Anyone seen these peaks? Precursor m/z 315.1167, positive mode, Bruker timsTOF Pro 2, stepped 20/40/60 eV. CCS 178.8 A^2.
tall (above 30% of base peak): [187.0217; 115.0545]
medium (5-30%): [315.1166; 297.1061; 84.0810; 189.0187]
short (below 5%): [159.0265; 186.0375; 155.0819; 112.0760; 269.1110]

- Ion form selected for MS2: [M+H]+
- Determine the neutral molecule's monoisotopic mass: 314.1089
- What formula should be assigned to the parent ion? C17H19N2O2S+
- Determine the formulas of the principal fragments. 297.1061 C17H17N2OS+, 187.0217 C11H7OS+, 84.0810 C5H10N+
- Label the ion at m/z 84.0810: C5H10N+
- Loss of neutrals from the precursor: H2O (water) to 297.1061
- From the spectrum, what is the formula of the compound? C17H18N2O2S
- How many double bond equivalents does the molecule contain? 10
- What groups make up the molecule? amide; lactam; benzene ring; thiophene
- Output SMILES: O=C(NC1CCCCNC1=O)c1cc(-c2ccccc2)cs1
